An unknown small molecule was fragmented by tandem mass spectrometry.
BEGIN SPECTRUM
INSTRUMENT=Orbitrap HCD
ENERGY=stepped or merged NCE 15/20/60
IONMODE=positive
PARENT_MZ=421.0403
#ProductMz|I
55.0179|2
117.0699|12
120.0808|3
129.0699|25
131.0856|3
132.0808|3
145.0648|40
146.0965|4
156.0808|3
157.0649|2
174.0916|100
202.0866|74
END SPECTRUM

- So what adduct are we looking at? [M+H]+
- Enter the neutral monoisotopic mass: 420.0335
- What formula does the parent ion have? C18H18IN2O2+
- Fragment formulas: 202.0866 C12H12NO2+; 174.0916 C11H12NO+; 145.0648 C10H9O+; 129.0699 C10H9+; 117.0699 C9H9+
- m/z 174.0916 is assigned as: C11H12NO+
- Interpret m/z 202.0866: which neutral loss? C6H6IN
- Best-fit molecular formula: C18H17IN2O2
- Unsaturation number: 11
- Which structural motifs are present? amide; lactam; benzene ring
- Resolved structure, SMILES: O=C(CN1CC(c2ccccc2)CC1=O)Nc1ccccc1I
